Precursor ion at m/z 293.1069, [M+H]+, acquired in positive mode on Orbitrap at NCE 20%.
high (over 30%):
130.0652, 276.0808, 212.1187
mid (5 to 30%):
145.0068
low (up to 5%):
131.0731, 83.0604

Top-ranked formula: C13H16N4O2S
Write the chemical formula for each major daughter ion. 276.0808 C13H14N3O2S+, 145.0068 C4H5N2O2S+, 131.0731 C9H9N+, 130.0652 C9H8N+, 83.0604 C4H7N2+
Neutral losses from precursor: H3N (ammonia) to 276.0808
Structure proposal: Cn1nccc1S(=O)(=O)NC1Cc2ccccc2C1N
